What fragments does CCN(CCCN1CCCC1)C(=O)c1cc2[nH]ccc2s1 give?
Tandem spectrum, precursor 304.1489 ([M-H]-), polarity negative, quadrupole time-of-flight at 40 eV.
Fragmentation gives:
s (>30%): 120.9987	122.0064	304.1503
m (5-30%): 148.9936	150.0011	177.0126	191.0276	193.0434	205.0439	276.1178
w (<5%): 110.0071	135.0137	206.0522	219.0596
CCS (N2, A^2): 176.6
